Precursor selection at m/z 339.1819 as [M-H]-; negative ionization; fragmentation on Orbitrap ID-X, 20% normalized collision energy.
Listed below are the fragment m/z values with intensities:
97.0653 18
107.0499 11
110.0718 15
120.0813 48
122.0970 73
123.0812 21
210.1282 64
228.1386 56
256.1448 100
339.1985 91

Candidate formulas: C16H28ClF3N2 (-0.4 ppm), C14H24F4N4O (+1.6 ppm), C18H28O6 (+1.7 ppm), C19H24N4O2 (-2.2 ppm), C16H30F2O3S (+2.4 ppm); 20 CHNOPSFCl formulas within 5 ppm
What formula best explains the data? C19H24N4O2
The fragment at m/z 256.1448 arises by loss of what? C4H5NO
Propose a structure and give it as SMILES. O=C(NC1CC1)C(c1ccccc1)n1cc(C2(O)CCCCC2)nn1
